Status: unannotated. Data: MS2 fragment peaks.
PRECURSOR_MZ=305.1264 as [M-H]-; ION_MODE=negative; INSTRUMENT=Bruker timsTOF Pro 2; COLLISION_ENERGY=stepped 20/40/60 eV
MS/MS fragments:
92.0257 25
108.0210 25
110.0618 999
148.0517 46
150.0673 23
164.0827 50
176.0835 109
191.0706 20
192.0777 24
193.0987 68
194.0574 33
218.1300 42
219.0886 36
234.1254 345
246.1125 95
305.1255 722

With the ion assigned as [M-H]-, the free molecule has mass 305.1264 + 1.0073 = 306.1337.
Accurate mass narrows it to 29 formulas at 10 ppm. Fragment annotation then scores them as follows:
C14H18N4O4 +2.8 ppm, 100%
C12H15FN8O -5.3 ppm, 98%
C9H16F2N8O2 -9.0 ppm, 100%
Parsimony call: C14H18N4O4 (+2.8 ppm, RDBE 8) beats C9H16F2N8O2, which covers the fragments equally but needs more heteroatom kinds.
Going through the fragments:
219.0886 C10H11N4O2-, loss of C4H6O2
194.0574 C8H8N3O3-, loss of C6H9NO
164.0827 C8H10N3O-, loss of C6H7NO3
148.0517 C7H6N3O-, loss of C7H11NO3
110.0618 C6H8NO-, loss of C8H9N3O3
Cleavage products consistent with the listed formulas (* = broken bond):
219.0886 *n1cc(NC(=O)c2cc(C(C)C)on2)cn1
194.0574 *C(=O)Nc1cnn(C(C)(C)C(=O)O)c1
110.0618 *c1cc(C(C)C)on1
Verdict: O=C(O)C(C)(C)n1cc(NC(=O)c2cc(C(C)C)on2)cn1 (formula C14H18N4O4).
